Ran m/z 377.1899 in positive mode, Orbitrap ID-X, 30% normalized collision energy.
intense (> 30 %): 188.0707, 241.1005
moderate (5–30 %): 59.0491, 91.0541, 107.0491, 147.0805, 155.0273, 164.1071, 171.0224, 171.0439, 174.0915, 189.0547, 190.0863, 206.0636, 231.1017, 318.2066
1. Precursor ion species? [M+H]+
2. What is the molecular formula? C20H28N2O3S
3. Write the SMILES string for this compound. CCCCCOC(=O)C1=C(C)NC(=S)NC1c1ccccc1OCCC
4. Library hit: pentyl 6-methyl-4-[2-(propyloxy)phenyl]-2-thioxo-1,2,3,4-tetrahydropyrimidine-5-carboxylate
